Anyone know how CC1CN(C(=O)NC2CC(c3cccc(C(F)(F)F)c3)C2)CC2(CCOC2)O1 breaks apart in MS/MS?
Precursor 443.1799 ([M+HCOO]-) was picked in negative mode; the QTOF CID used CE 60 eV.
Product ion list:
82.0654  499 <C5H8N->; 85.0288  999 <C4H5O2->
CCS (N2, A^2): 219.9
